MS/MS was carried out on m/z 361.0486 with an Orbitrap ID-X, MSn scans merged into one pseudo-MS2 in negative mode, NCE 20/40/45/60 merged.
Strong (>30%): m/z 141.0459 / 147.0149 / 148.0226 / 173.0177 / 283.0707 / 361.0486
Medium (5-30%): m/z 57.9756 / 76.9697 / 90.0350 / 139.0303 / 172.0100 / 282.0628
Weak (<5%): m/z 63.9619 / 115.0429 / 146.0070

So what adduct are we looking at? [M-H]-
Neutral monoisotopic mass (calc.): 362.0559
Candidate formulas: C17H15FN2O2S2 (-0.1 ppm), C8H17F2N6O2PS2 (-0.4 ppm), C11H21Cl2N2O5P (-1.8 ppm), C12H16ClN4O5P (+3.3 ppm), C12H15F4O6P (+4.5 ppm); 79 CHNOPSFCl formulas within 5 ppm
What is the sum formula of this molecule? C17H15FN2O2S2
Product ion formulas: 283.0707 C16H12FN2S-; 173.0177 C9H5N2S-; 90.0350 C6H4N-
Degrees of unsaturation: 11
Elucidated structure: c1cc(Cc2nc(-c3ccc(NS(C)(=O)=O)cc3)cs2)ccc1F
